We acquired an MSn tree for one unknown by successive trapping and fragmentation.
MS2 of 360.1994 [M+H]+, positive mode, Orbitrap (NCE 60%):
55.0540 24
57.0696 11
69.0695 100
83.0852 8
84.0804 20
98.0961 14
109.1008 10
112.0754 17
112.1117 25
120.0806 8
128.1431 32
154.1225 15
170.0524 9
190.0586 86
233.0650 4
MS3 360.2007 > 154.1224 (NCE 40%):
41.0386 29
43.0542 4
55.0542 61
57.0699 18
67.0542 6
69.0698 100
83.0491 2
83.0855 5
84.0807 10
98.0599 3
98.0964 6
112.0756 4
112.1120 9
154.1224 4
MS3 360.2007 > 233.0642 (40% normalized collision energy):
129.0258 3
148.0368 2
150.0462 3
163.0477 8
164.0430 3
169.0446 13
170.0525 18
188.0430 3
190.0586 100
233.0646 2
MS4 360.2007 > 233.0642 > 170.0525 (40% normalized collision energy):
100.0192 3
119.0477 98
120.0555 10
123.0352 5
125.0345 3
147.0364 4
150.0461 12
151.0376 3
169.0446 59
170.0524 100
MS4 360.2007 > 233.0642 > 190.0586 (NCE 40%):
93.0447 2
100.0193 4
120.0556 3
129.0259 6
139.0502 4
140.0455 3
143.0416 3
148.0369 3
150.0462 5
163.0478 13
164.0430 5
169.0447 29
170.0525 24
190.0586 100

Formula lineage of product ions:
C16H25F3N5O+ -(C7H9F3N4)-> C9H16NO+
C16H25F3N5O+ -(C8H17N)-> C8H8F3N4O+ -(CH2FNO)-> C7H6F2N3+
C16H25F3N5O+ -(C8H17N)-> C8H8F3N4O+ -(CHNO)-> C7H7F3N3+
- What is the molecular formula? C16H24F3N5O
- Can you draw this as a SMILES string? CC1(C)CCCN(C(=O)NCCNc2nccc(C(F)(F)F)n2)CC1
- What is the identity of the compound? 4,4-dimethyl-N-(2-{[4-(trifluoromethyl)pyrimidin-2-yl]amino}ethyl)azepane-1-carboxamide
